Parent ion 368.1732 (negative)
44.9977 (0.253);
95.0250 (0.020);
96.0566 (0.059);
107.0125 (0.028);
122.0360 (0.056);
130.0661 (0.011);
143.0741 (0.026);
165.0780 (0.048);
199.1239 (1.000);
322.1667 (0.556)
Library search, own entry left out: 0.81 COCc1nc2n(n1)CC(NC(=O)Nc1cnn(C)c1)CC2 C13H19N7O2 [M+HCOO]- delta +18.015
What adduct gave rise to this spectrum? [M+HCOO]-
Formulas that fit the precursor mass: C18H21N5O (+1.2 ppm), C10H22F5N5O (+1.7 ppm), C10H25N7O3S (+3.2 ppm), C16H26N3O2P (-3.9 ppm); 10 CHNOPSFCl formulas within 5 ppm
Predicted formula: C18H21N5O
How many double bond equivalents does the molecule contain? 11
Which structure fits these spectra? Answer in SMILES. CC1=Nc2ccccc2C12CCN(C(=O)Nc1cnn(C)c1)CC2
Instrument: Orbitrap ID-X, MSn scans merged into one pseudo-MS2
Which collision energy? stepped or merged NCE 15/20/40/60
